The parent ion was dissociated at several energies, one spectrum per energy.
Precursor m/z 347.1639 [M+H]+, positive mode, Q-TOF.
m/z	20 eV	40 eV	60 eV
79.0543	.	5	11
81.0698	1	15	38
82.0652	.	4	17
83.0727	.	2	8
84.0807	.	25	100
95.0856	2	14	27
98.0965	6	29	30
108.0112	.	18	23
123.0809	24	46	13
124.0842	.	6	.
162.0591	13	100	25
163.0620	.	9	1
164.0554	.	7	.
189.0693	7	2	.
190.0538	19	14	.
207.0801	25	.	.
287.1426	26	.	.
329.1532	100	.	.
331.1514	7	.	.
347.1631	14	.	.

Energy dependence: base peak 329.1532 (C15H25N2O4S+) at low CE -> 84.0807 (C5H10N+) at high CE.
FORMULA: C15H26N2O5S
SMILES: CS(=O)(=O)N1CCC(C(=O)NC2(CC(=O)O)CCCCC2)CC1
NAME: 2-[1-(1-methanesulfonylpiperidine-4-amido)cyclohexyl]acetic acid
